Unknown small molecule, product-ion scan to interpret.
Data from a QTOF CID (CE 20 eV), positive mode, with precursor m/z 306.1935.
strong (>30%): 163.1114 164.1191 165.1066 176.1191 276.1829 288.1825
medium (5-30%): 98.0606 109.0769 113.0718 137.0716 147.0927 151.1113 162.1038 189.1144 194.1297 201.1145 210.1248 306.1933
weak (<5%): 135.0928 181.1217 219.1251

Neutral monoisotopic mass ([M+H]+): 306.1935 - 1.0073 = 305.1862 Da
For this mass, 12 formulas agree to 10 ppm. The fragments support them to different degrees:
C13H28N3O3P -2.0 ppm, 51%
C14H28ClN3O2 -2.6 ppm, 47%
C15H23N5O2 +3.4 ppm, 94%
C20H23N3 -9.7 ppm, 44%
Formula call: C15H23N5O2 | +3.4 ppm | RDBE 7
The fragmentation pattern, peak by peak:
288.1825 C15H22N5O+, loss of water (H2O)
276.1829 C14H22N5O+, loss of formaldehyde (CH2O)
210.1248 C10H16N3O2+, loss of C5H8N2
194.1297 C10H16N3O+, loss of C5H8N2O
176.1191 C10H14N3+, loss of C5H10N2O2
164.1191 C9H14N3+, loss of C6H10N2O2
162.1038 C9H12N3+, loss of C6H12N2O2
Fragments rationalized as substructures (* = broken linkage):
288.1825 *CCC(NCc1nnc(C(C)C)o1)C(*)c1cnn(C)c1C
276.1829 *CC(NCc1nnc(C(C)C)o1)C(*)c1cnn(C)c1C
210.1248 *C1OCCC1NCc1nnc(C(C)C)o1
194.1297 *CNC1CCOC1c1cnn(C)c1C
Answer: C15H23N5O2, c1(CNC2CCOC2c2cnn(C)c2C)nnc(C(C)C)o1
